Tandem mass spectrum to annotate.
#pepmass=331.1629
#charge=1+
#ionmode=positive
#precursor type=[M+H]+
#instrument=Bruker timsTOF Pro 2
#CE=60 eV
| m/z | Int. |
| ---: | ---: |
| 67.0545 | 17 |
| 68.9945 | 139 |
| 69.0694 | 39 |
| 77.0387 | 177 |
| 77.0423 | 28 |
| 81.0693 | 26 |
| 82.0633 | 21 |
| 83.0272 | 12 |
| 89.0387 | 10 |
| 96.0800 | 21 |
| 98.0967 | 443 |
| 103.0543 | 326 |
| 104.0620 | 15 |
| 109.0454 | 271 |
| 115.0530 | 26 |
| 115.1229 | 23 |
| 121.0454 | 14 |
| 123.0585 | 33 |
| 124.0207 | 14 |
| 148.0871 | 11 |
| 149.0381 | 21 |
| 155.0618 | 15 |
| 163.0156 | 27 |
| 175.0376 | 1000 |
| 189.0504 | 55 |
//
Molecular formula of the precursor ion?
C16H22F3N2O2+
m/z 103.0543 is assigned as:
C8H7+
To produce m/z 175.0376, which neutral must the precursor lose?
C8H16N2O
Formula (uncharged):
C16H21F3N2O2
Structural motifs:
amide; primary amine; benzene ring; piperidine; trifluoromethyl
Annotated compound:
1-(4-amino-2-methylpiperidin-1-yl)-3-[4-(trifluoromethoxy)phenyl]propan-1-one
SMILES:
CC1CC(N)CCN1C(=O)CCc1ccc(OC(F)(F)F)cc1
